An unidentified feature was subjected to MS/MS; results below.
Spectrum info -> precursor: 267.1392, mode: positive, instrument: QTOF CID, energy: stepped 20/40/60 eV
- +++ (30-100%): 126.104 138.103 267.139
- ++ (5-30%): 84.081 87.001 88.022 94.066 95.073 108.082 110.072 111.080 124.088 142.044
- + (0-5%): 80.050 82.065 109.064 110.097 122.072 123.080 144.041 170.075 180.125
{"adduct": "[M+H]+", "formula": "C11H18N6S", "smiles": "CCc1nsc(NCc2nnc(C(C)C)n2C)n1", "name": "3-ethyl-N-{[4-methyl-5-(propan-2-yl)-4H-1,2,4-triazol-3-yl]methyl}-1,2,4-thiadiazol-5-amine"}
